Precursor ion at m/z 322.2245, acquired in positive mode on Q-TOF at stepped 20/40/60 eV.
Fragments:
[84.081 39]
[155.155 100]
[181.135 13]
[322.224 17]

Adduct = [M+H]+
Candidate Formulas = C16H27N5O2 (+2.3 ppm), C14H32N3O3P (-2.8 ppm), C11H28ClN9 (+5.0 ppm), C11H25F2N9 (-8.9 ppm); 10 CHNOPSFCl formulas within 10 ppm
Formula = C16H27N5O2
Smiles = Cc1noc(CCCNC(=O)N2CCC(CN3CCCC3)C2)n1
Name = N-[3-(3-methyl-1,2,4-oxadiazol-5-yl)propyl]-3-[(pyrrolidin-1-yl)methyl]pyrrolidine-1-carboxamide
